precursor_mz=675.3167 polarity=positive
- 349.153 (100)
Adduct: [2M+Na]+
Formula: C19H22N2O3
Precursor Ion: C38H44N4NaO6+
Fragments: 349.153 C19H22N2NaO3+
Instrument: Bruker timsTOF Pro 2
Collision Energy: 40 eV
Ccs: 253.3
